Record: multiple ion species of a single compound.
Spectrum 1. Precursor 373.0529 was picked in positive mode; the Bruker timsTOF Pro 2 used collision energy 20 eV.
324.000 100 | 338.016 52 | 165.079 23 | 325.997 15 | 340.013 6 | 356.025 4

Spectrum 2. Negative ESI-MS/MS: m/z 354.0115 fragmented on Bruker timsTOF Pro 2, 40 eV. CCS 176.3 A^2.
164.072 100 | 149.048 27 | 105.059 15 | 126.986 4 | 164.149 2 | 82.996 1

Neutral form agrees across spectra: 355.0191 from 373.0529 as [M+NH4]+, 355.0188 from 354.0115 as [M-H]-.
FORMULA: C14H13NO6S2
FRAGMENTS: from the [M+NH4]+ precursor, 356.025 C14H14NO6S2+; 338.016 C14H12NO5S2+; 324.000 C13H10NO5S2+
SMILES: C(=O)(O)c1csc(S(=O)(=O)Nc2cc(C(=O)OC)ccc2C)c1
NAME: 5-{[5-(methoxycarbonyl)-2-methylphenyl]sulfamoyl}thiophene-3-carboxylic acid
